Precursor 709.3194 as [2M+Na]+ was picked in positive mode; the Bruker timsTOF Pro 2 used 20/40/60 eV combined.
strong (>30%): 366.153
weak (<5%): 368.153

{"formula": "C17H21N5O3", "precursor_ion": "C34H42N10NaO6+", "fragments": "366.153 C17H21N5NaO3+"}
